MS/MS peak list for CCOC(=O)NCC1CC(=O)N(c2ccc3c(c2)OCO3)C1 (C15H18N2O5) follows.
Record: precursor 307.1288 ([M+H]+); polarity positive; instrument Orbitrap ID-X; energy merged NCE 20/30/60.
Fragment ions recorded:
strong (>30%): 261.0869 [C13H13N2O4+] 307.1290 [C15H19N2O5+]
medium (5-30%): 55.0178 [C3H3O+] 55.0541 [C4H7+] 96.0441 [C5H6NO+] 98.0598 [C5H8NO+] 132.0807 [C9H10N+] 137.0470 [C7H7NO2+] 150.0548 [C8H8NO2+] 218.0812 [C12H12NO3+] 231.0764 [C12H11N2O3+] 235.1076 [C12H15N2O3+]
